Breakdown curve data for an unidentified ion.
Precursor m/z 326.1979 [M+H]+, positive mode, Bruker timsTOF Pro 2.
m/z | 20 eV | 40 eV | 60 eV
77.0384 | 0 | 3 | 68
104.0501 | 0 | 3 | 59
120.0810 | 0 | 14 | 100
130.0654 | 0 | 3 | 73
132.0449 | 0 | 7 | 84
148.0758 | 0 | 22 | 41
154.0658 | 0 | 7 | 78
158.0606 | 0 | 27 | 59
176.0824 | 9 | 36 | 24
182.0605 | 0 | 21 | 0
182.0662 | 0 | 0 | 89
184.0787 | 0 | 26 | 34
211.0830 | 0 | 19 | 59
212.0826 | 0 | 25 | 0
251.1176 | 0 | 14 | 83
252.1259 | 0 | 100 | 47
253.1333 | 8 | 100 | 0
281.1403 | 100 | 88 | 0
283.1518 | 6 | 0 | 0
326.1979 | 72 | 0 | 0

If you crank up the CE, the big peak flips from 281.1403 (C16H17N4O+) to 120.0810 (C8H10N+).
fragments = 281.1403 C16H17N4O+, 252.1259 C14H14N5+, 212.0826 C12H10N3O+, 176.0824 C9H10N3O+, 158.0606 C10H8NO+, 148.0758 C9H10NO+, 132.0449 C8H6NO+, 130.0654 C9H8N+
formula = C18H23N5O
smiles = CN(C)Cc1cccc(NC(=O)c2ccc(N3CCCC3)nn2)c1
